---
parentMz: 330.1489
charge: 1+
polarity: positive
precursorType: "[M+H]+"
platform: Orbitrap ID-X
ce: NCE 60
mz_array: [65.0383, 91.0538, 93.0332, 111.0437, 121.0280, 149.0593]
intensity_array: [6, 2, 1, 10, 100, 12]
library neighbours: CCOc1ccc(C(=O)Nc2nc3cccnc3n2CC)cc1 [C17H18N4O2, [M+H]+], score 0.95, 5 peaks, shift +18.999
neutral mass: 329.1427
formula: C19H20FNO3
precursor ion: C19H21FNO3+
groups: amide, benzene ring, morpholine, aryl fluoride
smiles: CCOc1ccc(C(=O)N2CCOC(c3cccc(F)c3)C2)cc1
